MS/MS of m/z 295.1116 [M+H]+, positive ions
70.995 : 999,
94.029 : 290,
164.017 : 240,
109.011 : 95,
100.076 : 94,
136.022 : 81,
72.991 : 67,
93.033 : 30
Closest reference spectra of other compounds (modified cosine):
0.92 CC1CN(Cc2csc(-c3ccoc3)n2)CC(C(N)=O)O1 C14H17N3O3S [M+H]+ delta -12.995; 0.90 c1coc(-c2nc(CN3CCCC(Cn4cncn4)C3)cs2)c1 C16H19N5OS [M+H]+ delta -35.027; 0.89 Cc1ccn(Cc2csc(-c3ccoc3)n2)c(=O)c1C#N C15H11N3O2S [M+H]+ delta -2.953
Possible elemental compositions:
C14H16ClFN4 (-1.5 ppm), C14H18N2O3S (+1.7 ppm), C12H23O4PS (-3.9 ppm), C10H17F2N4O2P (-4.7 ppm), C14H21ClF2S (+7.7 ppm); 38 CHNOPSFCl formulas within 10 ppm
Elemental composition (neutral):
C14H18N2O3S
Give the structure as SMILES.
OCCC1COCCN1Cc1csc(-c2ccco2)n1
Structure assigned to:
2-(4-{[2-(furan-2-yl)-1,3-thiazol-4-yl]methyl}morpholin-3-yl)ethan-1-ol
Instrument:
Bruker timsTOF Pro 2
CE:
60 eV
Collision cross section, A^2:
163.7
